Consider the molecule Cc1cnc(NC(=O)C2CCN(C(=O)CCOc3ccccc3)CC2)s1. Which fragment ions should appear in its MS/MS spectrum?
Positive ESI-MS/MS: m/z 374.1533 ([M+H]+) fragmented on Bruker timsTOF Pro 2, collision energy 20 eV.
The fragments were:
112.077;0.17 [C6H10NO+], 115.033;0.25 [C4H7N2S+], 166.087;0.04 [C9H12NO2+], 226.102;0.09 [C10H16N3OS+], 232.134;0.03 [C14H18NO2+], 263.086;0.03 [C13H15N2O2S+], 280.112;0.59 [C13H18N3O2S+], 330.163;0.14 [C18H24N3OS+], 374.153;1.00 [C19H24N3O3S+]
CCS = 176.3
